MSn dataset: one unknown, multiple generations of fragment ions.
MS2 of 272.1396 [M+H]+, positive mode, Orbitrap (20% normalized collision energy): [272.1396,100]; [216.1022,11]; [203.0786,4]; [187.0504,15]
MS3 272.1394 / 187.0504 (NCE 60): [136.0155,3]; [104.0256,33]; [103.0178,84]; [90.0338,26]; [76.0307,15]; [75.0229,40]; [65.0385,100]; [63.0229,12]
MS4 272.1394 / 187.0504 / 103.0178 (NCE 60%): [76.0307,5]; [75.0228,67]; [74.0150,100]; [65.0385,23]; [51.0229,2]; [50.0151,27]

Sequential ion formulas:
C15H18N3O2+, minus C5H11N gives C10H7N2O2+, minus C3H4N2O gives C7H3O+
{"formula": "C15H17N3O2", "smiles": "Cc1noc(-c2ccc(C(=O)N3CCCCC3)cc2)n1"}
